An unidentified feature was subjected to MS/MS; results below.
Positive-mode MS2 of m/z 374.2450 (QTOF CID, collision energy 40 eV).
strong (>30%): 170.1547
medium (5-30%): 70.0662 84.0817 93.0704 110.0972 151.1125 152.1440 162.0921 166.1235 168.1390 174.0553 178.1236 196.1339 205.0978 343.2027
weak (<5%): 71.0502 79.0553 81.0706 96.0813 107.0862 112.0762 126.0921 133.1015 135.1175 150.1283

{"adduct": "[M+H]+", "formula": "C21H31N3O3", "smiles": "CNC(=O)c1cccc(CCNC(=O)N2CCCC(C3CCCCO3)C2)c1"}
